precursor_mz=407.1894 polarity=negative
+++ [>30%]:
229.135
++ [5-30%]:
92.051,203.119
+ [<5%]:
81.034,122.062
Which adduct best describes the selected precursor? [M-H]-. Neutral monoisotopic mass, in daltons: 408.1962. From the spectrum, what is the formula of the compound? C23H25FN4O2. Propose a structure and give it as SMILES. Cc1ccc(-c2noc(C(C)N3CCCC(C(=O)Nc4ccccc4)C3)n2)cc1F. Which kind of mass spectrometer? Bruker timsTOF Pro 2. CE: 40 eV. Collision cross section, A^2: 210.7.
